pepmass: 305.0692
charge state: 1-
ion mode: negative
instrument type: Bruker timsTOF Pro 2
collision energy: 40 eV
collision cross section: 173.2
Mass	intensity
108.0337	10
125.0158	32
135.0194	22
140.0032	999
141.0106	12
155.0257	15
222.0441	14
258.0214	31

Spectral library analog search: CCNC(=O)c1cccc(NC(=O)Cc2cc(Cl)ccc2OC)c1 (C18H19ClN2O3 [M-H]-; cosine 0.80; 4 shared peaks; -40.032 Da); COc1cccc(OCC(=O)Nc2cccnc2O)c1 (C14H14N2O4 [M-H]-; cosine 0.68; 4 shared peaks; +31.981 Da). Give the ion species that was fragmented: [M-H]-. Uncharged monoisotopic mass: 306.0771. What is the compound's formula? C15H15ClN2O3. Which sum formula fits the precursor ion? C15H14ClN2O3-. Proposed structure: COc1ccc(NC(=O)Cc2cc(Cl)ccc2OC)cn1.
